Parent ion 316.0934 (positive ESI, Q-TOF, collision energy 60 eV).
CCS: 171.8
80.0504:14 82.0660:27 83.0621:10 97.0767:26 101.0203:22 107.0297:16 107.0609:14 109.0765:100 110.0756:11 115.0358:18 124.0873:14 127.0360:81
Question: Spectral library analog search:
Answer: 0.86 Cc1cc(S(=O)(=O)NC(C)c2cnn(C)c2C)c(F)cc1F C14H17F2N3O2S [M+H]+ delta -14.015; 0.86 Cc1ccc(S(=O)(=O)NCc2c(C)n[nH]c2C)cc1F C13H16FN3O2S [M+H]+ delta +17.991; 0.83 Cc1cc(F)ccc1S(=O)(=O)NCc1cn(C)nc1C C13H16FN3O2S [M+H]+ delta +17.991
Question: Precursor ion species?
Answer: [M+H]+
Question: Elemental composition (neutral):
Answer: C13H15F2N3O2S
Question: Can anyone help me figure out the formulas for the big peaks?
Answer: 127.0360 C7H5F2+, 124.0873 C6H10N3+, 115.0358 C6H5F2+, 109.0765 C6H9N2+, 107.0609 C6H7N2+, 107.0297 C7H4F+, 97.0767 C5H9N2+, 83.0621 C4H7N2+
Question: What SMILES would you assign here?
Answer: Cc1cc(F)c(S(=O)(=O)NCc2cnn(C)c2C)cc1F
Question: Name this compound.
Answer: N-[(1,5-dimethyl-1H-pyrazol-4-yl)methyl]-2,5-difluoro-4-methylbenzene-1-sulfonamide
